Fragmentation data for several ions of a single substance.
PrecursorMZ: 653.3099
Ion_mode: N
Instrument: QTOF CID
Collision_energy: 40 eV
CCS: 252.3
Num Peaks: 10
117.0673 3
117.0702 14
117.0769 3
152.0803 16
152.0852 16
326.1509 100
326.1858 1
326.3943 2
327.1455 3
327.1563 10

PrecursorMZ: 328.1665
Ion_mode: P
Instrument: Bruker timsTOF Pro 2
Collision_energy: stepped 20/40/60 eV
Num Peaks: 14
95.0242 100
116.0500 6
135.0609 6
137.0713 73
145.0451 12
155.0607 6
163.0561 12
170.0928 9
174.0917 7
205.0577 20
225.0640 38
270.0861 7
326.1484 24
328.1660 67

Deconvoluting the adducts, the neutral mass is 327.1586 from 653.3099 as [2M-H]-, 327.1592 from 328.1665 as [M+H]+.
{"formula": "C18H21N3O3", "fragments": "from the [M+H]+ precursor, 270.0861 C14H12N3O3+, 174.0917 C11H12NO+, 137.0713 C7H9N2O+, 116.0500 C8H6N+, 95.0242 C4H3N2O+", "smiles": "CC(C)n1ccc(C(=O)N2CC(C(=O)O)C(c3ccccc3)C2)n1"}
